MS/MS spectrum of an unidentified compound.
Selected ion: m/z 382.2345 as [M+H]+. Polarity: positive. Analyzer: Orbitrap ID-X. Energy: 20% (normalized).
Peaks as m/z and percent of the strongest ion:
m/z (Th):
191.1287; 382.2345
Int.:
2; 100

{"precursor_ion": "C20H28N7O+", "formula": "C20H27N7O", "smiles": "Cc1nc(C(=O)N2CCn3nc(C4CC4)cc3C2)nc(N2CCC(N)C2)c1C"}
